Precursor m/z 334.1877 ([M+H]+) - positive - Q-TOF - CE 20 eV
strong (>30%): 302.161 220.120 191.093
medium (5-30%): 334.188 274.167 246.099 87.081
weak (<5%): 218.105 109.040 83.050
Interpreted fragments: 302.161 C15H20N5O2+; 274.167 C14H20N5O+; 246.099 C11H12N5O2+; 220.120 C10H14N5O+; 191.093 C9H11N4O+; 87.081 C5H11O+. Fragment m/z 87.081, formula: C5H11O+. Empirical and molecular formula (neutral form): C16H23N5O3. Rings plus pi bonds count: 8. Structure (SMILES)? CCC(C)(OC)C(=O)N1CC(C)(c2nnc(-c3cn(C)cn3)o2)C1.
